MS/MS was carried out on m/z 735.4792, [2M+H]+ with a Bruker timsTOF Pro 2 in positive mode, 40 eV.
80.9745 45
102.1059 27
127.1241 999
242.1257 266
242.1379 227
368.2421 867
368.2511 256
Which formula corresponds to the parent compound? C21H29N5O
Can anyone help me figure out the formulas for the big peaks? 368.2421 C21H30N5O+; 127.1241 C7H15N2+
What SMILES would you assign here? CCCc1c(NC(=O)N2CCN(C3CC3)CC2)cnn1-c1cccc(C)c1
